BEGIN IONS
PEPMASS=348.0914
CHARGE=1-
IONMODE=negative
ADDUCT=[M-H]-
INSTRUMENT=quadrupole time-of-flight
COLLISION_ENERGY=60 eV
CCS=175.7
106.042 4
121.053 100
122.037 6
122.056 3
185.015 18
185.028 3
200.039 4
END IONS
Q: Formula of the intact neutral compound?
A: C17H19NO5S
Q: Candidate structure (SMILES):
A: COc1ccc(S(=O)(=O)NCCc2ccccc2C(=O)O)cc1C
